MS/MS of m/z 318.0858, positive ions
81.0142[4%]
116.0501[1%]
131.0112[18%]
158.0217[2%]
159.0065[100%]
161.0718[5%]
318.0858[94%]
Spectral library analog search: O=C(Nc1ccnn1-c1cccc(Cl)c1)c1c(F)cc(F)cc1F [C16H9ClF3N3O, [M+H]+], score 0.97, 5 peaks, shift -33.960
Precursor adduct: [M+H]+
State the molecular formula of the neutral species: C16H10F3N3O
Assign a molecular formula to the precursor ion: C16H11F3N3O+
Which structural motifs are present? amide, benzene ring, pyrazole, aryl fluoride
Compound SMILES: O=C(Nc1ccnn1-c1ccccc1)c1c(F)cc(F)cc1F
What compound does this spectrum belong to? 2,4,6-trifluoro-N-(1-phenyl-1H-pyrazol-5-yl)benzamide
MS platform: Bruker timsTOF Pro 2
CE: stepped 20/40/60 eV
Collision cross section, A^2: 166.4
